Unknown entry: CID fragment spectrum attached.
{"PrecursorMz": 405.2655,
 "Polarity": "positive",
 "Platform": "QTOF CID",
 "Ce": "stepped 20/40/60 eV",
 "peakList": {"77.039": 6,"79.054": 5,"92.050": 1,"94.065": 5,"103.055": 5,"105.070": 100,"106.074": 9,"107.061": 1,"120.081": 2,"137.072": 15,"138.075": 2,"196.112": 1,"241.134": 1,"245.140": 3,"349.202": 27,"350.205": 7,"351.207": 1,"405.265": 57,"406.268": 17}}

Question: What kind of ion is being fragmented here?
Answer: [M+H]+
Question: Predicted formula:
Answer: C25H32N4O
Question: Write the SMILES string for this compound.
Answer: c1(C)ccccc1CN(Cc1cccnc1)C(=O)c1cc(C(C)C)n(C(C)(C)C)n1
